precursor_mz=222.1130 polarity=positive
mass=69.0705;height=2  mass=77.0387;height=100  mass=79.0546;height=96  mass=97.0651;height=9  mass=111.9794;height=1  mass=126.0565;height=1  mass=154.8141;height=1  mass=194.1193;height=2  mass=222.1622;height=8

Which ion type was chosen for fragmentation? [M+H-CH3OH]+. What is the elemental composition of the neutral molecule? C13H19NO4. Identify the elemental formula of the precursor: C12H16NO3+. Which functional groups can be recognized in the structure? ester; amide; methoxy. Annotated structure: COC(=O)C1CCC1C(=O)NC1CC2CCC1O2. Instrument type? Bruker timsTOF Pro 2. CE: 40 eV. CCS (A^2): 151.1.
